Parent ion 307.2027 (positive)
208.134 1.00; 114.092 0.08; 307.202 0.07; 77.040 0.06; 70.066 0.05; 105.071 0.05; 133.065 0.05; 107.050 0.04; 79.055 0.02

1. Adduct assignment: [M+H]+
2. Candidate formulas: C10H26N8OS (+1.3 ppm), C15H31O4P (-1.9 ppm), C17H26N2O3 (+3.5 ppm); 15 CHNOPSFCl formulas within 10 ppm
3. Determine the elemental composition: C17H26N2O3
4. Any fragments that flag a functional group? 77.040 = phenyl, 70.066 = pyrrolinium (proline/pyrrolidine immonium)
5. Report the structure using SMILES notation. c1(OCC(O)CNC(C)(C)C(=O)N2CCCC2)ccccc1
6. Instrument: Bruker timsTOF Pro 2
7. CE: stepped 20/40/60 eV
8. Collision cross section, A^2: 177.1
